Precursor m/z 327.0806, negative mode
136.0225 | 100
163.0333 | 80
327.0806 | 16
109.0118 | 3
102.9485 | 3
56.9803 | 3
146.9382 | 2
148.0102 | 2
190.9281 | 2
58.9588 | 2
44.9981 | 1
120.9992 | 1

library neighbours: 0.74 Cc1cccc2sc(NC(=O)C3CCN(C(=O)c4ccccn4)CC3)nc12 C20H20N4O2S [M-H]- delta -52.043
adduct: [M-H]-
candidate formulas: C17H16N2O3S (-0.9 ppm), C17H13F5O (-2.4 ppm), C13H19ClF2O5 (-3.1 ppm), C17H14ClFN4 (-3.7 ppm), C11H22Cl2N4OS (-3.8 ppm); 40 CHNOPSFCl formulas within 5 ppm
formula: C17H16N2O3S
precursor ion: C17H15N2O3S-
fragments: 163.0333 C8H7N2S-; 136.0225 C7H6NS-
rdbe: 11
smiles: Cc1ccc2nc(NC(=O)C3C4CC5OC(=O)C3C5C4)sc2c1
instrument: Orbitrap ID-X, MSn scans merged into one pseudo-MS2
collision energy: merged NCE 20/40/45/60
